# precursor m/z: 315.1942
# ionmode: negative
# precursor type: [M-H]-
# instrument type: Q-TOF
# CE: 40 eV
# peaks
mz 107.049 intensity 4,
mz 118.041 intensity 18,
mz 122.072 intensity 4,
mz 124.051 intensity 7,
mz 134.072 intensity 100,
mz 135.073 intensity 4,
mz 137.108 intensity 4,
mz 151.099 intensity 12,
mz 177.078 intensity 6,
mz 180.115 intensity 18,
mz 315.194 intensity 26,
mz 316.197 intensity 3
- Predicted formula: C16H24N6O
- Enter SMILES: Cc1nn(C(C)(C)C)cc1C(=O)N1CCCCC1c1nc[nH]n1
